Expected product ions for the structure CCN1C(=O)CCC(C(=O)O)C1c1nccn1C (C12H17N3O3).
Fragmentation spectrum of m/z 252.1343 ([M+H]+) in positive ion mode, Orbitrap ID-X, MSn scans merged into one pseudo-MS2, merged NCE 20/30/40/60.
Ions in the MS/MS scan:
65.038  8 / 80.049  7 / 83.060  13 / 98.060  15 / 118.052  15 / 120.068  9 / 121.076  29 / 132.068  8 / 133.076  100 / 135.091  27 / 161.071  33 / 163.086  12 / 189.066  19 / 207.076  35 / 234.124  26 / 252.134  12
